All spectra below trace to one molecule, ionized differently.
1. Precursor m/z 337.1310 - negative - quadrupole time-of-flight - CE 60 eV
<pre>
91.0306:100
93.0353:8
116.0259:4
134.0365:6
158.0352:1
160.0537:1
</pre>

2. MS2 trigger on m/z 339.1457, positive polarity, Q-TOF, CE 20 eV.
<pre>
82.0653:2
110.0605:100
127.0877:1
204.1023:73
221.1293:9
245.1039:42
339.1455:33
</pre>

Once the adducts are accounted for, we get 338.1383 from 337.1310 as [M-H]-, 338.1384 from 339.1457 as [M+H]+.
1. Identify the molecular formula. C18H18N4O3
2. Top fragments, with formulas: from the [M-H]- precursor, 134.0365 C6H4N3O-; 116.0259 C6H2N3-; 93.0353 C6H5O-; 91.0306 C5H3N2-
3. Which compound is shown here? 4-cyano-N-[5-oxo-1-(2-phenoxyethyl)pyrrolidin-3-yl]-1H-pyrrole-2-carboxamide
4. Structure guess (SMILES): N#Cc1c[nH]c(C(=O)NC2CC(=O)N(CCOc3ccccc3)C2)c1
